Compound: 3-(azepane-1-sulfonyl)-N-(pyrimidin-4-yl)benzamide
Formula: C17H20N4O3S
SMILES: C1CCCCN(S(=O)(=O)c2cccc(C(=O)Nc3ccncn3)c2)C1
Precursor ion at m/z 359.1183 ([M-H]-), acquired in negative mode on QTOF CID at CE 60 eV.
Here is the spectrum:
SMALL [0-5%]	63.9633 [O2S-] / 64.9701 [HO2S-]
MEDIUM [5-30%]	76.0316 [C6H4-] / 94.0403 [C4H4N3-] / 162.0595 [C6H12NO2S-] / 169.0415
LARGE [30-100%]	120.0208 [C5H2N3O-] / 196.0514 [C11H6N3O-] / 197.0589
Ion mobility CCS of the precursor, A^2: 184.6
